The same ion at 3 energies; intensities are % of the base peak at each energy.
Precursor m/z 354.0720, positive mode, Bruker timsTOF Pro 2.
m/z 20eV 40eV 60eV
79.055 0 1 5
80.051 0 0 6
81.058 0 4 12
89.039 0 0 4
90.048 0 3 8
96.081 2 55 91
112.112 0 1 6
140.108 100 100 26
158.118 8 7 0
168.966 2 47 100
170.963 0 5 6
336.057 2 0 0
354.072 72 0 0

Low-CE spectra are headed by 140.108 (C8H14NO+); high-CE spectra are headed by 168.966 (C7H6Br+).
{"adduct": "[M+H]+", "formula": "C16H20BrNO3", "smiles": "O=C(O)CCC1CCCN(C(=O)Cc2ccc(Br)cc2)C1"}
